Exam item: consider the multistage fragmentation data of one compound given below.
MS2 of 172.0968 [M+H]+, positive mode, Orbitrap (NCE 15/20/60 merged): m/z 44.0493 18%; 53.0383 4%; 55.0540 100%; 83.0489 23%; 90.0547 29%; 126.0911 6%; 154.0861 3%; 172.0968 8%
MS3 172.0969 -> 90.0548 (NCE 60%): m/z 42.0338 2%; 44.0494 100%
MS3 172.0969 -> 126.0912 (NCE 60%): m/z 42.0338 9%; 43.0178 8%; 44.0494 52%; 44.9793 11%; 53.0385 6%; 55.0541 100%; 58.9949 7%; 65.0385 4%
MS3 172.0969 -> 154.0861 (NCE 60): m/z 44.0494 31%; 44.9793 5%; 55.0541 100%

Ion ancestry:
C8H14NO3+ -(C5H6O)-> C3H8NO2+
C8H14NO3+ -(CH2O2)-> C7H12NO+
C8H14NO3+ -(H2O)-> C8H12NO2+
Question: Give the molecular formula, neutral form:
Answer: C8H13NO3
Question: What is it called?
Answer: 2-(cyclobutylformamido)propanoic acid
Question: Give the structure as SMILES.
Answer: CC(NC(=O)C1CCC1)C(=O)O
